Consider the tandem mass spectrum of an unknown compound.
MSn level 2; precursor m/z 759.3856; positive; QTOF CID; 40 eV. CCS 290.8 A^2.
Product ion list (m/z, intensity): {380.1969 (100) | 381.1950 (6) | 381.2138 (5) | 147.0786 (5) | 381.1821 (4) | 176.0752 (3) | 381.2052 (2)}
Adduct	[2M+H]+
Formula	C22H25N3O3
Groups	amide, methoxy, benzene ring, pyridine, piperidine
Smiles	COc1ccccc1C1(C(=O)NC2CCN(C(=O)c3ccncc3)CC2)CC1
Name	1-(2-methoxyphenyl)-N-[1-(pyridine-4-carbonyl)piperidin-4-yl]cyclopropane-1-carboxamide
